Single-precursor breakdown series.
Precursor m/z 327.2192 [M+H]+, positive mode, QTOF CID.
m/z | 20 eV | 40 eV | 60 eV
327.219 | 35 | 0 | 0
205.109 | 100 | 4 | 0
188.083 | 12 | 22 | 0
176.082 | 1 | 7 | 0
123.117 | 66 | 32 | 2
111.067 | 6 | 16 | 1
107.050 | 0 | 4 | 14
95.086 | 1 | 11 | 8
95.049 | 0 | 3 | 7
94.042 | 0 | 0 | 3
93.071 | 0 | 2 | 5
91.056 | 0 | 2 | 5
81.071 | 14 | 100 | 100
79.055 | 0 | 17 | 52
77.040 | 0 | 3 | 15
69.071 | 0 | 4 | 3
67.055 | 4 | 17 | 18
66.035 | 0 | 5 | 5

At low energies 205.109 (C10H13N4O+) dominates the spectrum; 81.071 (C6H9+) does so at high energies.
Empirical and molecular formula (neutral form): C19H26N4O. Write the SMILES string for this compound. CC1(C)C2CCCC2C1NCc1nc(COc2ccccc2)n[nH]1. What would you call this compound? rac-(1R,5S)-7,7-dimethyl-N-{[3-(phenoxymethyl)-1H-1,2,4-triazol-5-yl]methyl}bicyclo[3.2.0]heptan-6-amine.
